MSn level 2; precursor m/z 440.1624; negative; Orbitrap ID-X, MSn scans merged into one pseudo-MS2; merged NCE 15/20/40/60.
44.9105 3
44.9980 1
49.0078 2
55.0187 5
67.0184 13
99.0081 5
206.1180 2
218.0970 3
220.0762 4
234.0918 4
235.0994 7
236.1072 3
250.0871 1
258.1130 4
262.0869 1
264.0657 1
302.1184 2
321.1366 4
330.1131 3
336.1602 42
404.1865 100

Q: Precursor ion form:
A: [M+Cl]-
Q: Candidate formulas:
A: C25H27NO4 (-2.5 ppm), C15H28ClF4N5O (+2.8 ppm), C17H34ClF2NO3S (+3.5 ppm), C14H32FN3O7S (-3.7 ppm); 46 CHNOPSFCl formulas within 5 ppm
Q: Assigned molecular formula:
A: C25H27NO4
Q: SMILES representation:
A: CCCCOC(=O)C1=C(C)NC2=C(C(=O)CC(c3ccccc3)C2)C1c1ccco1
